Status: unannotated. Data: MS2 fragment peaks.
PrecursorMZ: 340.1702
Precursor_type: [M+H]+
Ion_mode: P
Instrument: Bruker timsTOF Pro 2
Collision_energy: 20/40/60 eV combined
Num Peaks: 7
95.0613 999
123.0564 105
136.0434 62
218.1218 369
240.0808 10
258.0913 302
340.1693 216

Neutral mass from [M+H]+: 340.1702 - 1.0073 = 339.1629 Da.
10 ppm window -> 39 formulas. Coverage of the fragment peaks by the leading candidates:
C13H26FN3O4S +0.3 ppm, 100%
C14H30NO4PS -1.2 ppm, 100%
C14H19F2N7O +3.0 ppm, 100%
C16H25N3O3S +3.7 ppm, 100%
C17H26NO4P +8.8 ppm, 100%
Fragment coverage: C16H25N3O3S equals C14H19F2N7O. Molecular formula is C16H25N3O3S (+3.7 ppm, RDBE 6).
Fragment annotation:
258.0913 C10H16N3O3S+, loss of C6H10
218.1218 C10H20NO2S+, loss of C6H6N2O
136.0434 C4H10NO2S+, loss of C12H16N2O
123.0564 C6H7N2O+, loss of C10H19NO2S
95.0613 C5H7N2+, loss of C11H19NO3S
Cleaved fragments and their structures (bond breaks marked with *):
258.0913 *N(C(=O)Cc1ccn(C)n1)C1CCS(=O)(=O)C1
218.1218 *N(C1CCCCC1)C1CCS(=O)(=O)C1
136.0434 *N(*)C1CCS(=O)(=O)C1
123.0564 *C(=O)Cc1ccn(C)n1
So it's Cn1ccc(CC(=O)N(C2CCCCC2)C2CCS(=O)(=O)C2)n1, which fits C16H25N3O3S.
Alternative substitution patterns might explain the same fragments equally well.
